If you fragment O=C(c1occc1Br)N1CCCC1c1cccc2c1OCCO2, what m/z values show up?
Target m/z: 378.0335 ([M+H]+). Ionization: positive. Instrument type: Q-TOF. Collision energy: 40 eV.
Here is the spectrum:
{mass 172.9236, abundance 999 | mass 189.0913, abundance 400 | mass 174.0677, abundance 107 | mass 117.0701, abundance 66 | mass 145.0650, abundance 52 | mass 149.0601, abundance 45 | mass 133.0651, abundance 33 | mass 241.9813, abundance 33}
Ion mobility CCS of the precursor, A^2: 168.1
